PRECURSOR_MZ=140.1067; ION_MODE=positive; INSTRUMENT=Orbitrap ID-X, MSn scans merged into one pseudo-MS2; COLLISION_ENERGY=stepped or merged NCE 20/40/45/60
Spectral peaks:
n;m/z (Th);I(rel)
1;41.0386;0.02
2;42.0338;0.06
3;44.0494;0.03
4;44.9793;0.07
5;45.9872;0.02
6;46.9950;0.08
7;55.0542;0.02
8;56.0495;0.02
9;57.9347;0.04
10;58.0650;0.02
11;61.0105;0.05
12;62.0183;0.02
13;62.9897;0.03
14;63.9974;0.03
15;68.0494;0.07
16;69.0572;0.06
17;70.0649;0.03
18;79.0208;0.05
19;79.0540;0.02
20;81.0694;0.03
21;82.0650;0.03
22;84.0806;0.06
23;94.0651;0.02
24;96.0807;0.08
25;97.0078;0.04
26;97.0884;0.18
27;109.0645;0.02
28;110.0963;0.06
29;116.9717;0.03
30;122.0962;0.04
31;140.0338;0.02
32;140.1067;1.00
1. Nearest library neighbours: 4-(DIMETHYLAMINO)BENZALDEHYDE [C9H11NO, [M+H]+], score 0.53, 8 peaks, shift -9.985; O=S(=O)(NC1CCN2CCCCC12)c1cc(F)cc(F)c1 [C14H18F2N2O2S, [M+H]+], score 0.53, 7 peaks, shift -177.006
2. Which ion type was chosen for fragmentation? [M+H-H2O]+
3. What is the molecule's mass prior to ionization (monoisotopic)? 157.1103
4. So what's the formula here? C8H15NO2
5. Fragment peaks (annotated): 122.0962 C8H12N+; 110.0963 C7H12N+; 97.0884 C6H11N+; 96.0807 C6H10N+; 84.0806 C5H10N+; 69.0572 C4H7N+; 68.0494 C4H6N+; 42.0338 C2H4N+
6. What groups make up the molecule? carboxylic acid; tertiary amine; pyrrolidine
7. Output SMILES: CN1CCCC1CCC(=O)O
